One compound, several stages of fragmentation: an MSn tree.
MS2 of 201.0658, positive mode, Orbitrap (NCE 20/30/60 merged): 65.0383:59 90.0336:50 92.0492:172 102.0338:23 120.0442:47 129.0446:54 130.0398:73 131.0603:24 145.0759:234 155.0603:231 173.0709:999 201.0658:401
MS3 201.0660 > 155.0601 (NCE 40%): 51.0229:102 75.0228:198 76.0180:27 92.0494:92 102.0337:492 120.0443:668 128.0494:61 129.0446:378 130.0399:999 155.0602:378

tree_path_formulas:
C11H9N2O2+ -(CH2O2)-> C10H7N2+
1. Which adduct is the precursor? [M+H-H2O]+
2. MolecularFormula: C11H10N2O3
3. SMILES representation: O=C(O)CCc1nc2ccccc2[nH]c1=O
